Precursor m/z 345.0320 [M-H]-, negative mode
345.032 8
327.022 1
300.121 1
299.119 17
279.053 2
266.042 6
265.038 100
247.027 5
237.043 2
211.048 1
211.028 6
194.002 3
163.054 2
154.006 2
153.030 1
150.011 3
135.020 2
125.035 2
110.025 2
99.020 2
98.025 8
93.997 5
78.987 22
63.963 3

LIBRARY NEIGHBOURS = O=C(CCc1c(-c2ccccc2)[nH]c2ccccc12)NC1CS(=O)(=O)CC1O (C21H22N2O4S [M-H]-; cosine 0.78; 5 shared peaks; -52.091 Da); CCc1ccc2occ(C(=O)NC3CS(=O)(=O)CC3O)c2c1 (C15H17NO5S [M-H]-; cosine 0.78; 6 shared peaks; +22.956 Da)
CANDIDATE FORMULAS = C13H15ClN2O5S (+0.7 ppm), C9H5F3N8O4 (+2.0 ppm), C14H17Cl2N2O2P (-3.4 ppm), C14H5F3N6O2 (-9.6 ppm); 136 CHNOPSFCl formulas within 10 ppm
FORMULA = C13H15ClN2O5S
PRECURSOR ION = C13H14ClN2O5S-
GROUPS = amide; sulfone; alcohol; benzene ring; aryl chloride
SMILES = O=C(CNC(=O)c1ccccc1Cl)NC1CS(=O)(=O)CC1O
INSTRUMENT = Bruker timsTOF Pro 2
COLLISION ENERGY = 20/40/60 eV combined
CCS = 178.7
